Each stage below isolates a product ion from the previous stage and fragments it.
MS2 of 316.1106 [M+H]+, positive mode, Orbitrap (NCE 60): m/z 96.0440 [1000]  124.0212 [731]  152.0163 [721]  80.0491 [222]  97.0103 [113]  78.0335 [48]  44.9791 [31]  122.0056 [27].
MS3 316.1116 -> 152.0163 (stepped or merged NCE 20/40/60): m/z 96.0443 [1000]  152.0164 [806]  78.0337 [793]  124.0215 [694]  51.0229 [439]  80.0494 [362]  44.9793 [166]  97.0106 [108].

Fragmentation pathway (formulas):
C16H18N3O2S+ -(C9H12N2O)-> C7H6NOS+
Formula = C16H17N3O2S
Smiles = CNC(=O)Cc1ccc(NC(=O)c2cccnc2SC)cc1
